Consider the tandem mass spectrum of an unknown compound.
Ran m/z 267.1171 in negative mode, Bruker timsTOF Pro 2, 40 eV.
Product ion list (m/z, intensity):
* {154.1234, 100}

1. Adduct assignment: [M-H]-
2. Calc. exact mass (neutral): 268.1245
3. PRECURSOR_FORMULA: C13H19N2O2S-
4. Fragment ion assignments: 154.1234 C9H16NO-
5. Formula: C13H20N2O2S
6. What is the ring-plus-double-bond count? 5
7. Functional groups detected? amide, thiazole
8. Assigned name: 3-tert-butyl-N-[(2-oxo-2,3-dihydro-1,3-thiazol-4-yl)methyl]cyclobutane-1-carboxamide
9. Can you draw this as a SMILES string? O=C(NCc1csc(=O)[nH]1)C1CC(C(C)(C)C)C1
